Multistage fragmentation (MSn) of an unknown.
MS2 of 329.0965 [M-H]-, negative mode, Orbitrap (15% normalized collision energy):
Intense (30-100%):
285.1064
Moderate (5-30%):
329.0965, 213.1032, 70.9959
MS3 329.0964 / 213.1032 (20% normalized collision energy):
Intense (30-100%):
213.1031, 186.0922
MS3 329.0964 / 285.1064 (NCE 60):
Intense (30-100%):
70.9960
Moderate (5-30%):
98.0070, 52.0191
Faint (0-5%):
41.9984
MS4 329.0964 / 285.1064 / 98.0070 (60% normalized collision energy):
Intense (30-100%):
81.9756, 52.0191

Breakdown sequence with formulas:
C17H17N2O3S-, minus CO2 gives C16H17N2OS-, minus C12H13NO gives C4H4NS-
Formula: C17H18N2O3S
Smiles: OC(=O)c1sc(CNC(=O)C2CCCc3ccccc32)nc1C
